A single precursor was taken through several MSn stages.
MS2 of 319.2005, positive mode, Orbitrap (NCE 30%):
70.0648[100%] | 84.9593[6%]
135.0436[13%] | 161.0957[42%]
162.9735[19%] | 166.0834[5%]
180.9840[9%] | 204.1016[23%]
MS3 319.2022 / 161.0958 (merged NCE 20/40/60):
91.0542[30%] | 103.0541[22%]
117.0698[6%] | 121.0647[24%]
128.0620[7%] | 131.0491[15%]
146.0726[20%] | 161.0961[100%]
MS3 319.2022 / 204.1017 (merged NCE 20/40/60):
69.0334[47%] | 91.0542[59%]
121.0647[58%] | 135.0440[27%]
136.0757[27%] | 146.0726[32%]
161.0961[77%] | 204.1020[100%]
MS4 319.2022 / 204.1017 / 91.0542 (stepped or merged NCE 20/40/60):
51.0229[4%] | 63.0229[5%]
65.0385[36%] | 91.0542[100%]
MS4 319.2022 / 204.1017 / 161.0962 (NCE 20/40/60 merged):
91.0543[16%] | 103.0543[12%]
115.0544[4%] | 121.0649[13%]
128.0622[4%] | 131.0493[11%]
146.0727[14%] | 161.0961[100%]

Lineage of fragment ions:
C18H27N2O3+, minus C7H14N2O2 gives C11H13O+
C18H27N2O3+, minus C6H13NO gives C12H14NO2+, minus C5H7NO2 gives C7H7+
C18H27N2O3+, minus C6H13NO gives C12H14NO2+, minus CHNO gives C11H13O+
Which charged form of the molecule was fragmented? [M+H]+
Formula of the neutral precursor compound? C18H26N2O3
Deduced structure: COc1ccc(C2CCCN2C(=O)NCC2CCOCC2)cc1
